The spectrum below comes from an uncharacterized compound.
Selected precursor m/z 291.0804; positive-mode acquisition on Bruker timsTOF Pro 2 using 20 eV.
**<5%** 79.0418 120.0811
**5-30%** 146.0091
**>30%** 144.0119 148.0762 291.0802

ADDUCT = [M+H]+
FORMULA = C14H14N2O3S
SMILES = CC1COc2ccccc2N1S(=O)(=O)c1cccnc1
